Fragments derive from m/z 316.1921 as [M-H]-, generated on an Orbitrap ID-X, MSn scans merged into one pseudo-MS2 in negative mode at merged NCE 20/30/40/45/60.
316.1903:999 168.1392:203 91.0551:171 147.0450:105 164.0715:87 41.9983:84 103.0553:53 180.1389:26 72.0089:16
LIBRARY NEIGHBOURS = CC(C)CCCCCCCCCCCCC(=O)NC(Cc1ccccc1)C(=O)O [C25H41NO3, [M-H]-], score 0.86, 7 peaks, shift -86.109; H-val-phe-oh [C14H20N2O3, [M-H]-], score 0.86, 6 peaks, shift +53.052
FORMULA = C19H27NO3
CLASS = Amino acids, peptides, and analogues
NAME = nateglinide
SMILES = C(C)(C)C1CCC(C(=O)NC(Cc2ccccc2)C(=O)O)CC1
